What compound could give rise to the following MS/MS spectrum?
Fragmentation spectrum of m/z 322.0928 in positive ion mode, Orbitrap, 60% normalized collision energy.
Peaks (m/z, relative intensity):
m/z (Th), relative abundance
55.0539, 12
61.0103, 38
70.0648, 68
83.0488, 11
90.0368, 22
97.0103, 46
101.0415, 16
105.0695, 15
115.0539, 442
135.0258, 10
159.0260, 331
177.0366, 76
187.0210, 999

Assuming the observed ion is [M+H]+, M is 322.0928 - 1.0073 = 321.0855 Da.
5 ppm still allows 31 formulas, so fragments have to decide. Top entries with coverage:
C16H19NO2S2 -0.6 ppm, 100%
C7H21FN5O2PS2 -1.0 ppm, 98%
C10H16ClF4N3O2 -3.7 ppm, 68%
C9H16FN7OS2 +4.2 ppm, 100%
Result: C16H19NO2S2 (-0.6 ppm, RDBE 8). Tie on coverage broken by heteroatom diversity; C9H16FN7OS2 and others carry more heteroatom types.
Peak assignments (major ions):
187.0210 C11H7OS+, loss of C5H13NOS
159.0260 C10H7S+, loss of C6H13NO2S
97.0103 C5H5S+, loss of C11H15NO2S
70.0648 C4H8N+, loss of C12H12O2S2
61.0103 C2H5S+, loss of C14H15NO2S
Annotated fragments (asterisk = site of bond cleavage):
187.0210 *C(=O)c1ccc(-c2ccsc2)cc1
159.0260 *c1ccc(-c2ccsc2)cc1
Solution: N-[2-hydroxy-4-(methylsulfanyl)butyl]-4-(thiophen-3-yl)benzamide (C16H19NO2S2), SMILES CSCCC(O)CNC(=O)c1ccc(-c2ccsc2)cc1.
